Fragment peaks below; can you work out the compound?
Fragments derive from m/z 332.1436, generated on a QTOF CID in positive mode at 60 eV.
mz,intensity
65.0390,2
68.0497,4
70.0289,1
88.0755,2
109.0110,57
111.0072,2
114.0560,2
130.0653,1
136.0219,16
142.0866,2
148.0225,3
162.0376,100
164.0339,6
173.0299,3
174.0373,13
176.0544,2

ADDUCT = [M+H]+
FORMULA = C17H21N3O2S
SMILES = O=C(CCN1CC(c2nc3ccccc3s2)C1)N1CCOCC1
NAME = 3-[3-(1,3-benzothiazol-2-yl)azetidin-1-yl]-1-(morpholin-4-yl)propan-1-one
